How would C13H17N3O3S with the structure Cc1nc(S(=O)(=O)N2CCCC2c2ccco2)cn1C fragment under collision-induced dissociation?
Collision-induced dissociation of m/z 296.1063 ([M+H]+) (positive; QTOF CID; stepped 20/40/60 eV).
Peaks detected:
(77.0398; 33.2)
(91.0554; 30.6)
(103.0552; 42.8)
(121.0657; 68.9)
(159.0230; 46.8)
(176.0497; 24.0)
(228.0812; 100.0)
(296.1071; 58.9)
